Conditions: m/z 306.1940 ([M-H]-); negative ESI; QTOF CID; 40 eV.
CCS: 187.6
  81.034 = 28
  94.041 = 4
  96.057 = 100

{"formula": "C15H25N5O2", "fragments": "96.057 C4H6N3-, 94.041 C4H4N3-, 81.034 C5H5O-", "smiles": "CC(C)CC(=O)N1CCC(NC(=O)Nc2ccnn2C)CC1"}
